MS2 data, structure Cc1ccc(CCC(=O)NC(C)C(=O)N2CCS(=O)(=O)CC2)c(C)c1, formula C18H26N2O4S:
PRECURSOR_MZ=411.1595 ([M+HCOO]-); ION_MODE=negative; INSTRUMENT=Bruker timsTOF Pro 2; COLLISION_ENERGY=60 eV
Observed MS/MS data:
# >30%
87.057 / 90.987 / 113.071
# 5-30%
63.963 / 64.970 / 70.029 / 78.985 / 111.057 / 229.133 / 230.117
